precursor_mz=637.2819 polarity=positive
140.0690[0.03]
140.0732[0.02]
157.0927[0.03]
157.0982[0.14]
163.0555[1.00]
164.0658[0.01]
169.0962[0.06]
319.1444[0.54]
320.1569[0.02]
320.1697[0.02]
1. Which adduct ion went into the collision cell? [2M+H]+
2. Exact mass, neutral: 318.1380
3. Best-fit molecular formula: C17H19FN2O3
4. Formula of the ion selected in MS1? C34H39F2N4O6+
5. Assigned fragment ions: 169.0962 C8H13N2O2+, 163.0555 C10H8FO+, 157.0982 C7H13N2O2+
6. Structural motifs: amide; lactam; benzene ring; furan; aryl fluoride
7. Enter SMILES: Cc1c(CNC(=O)C2CCN(C)C(=O)C2)oc2ccc(F)cc12
8. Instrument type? Bruker timsTOF Pro 2
9. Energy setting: 40 eV
10. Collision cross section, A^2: 230.9
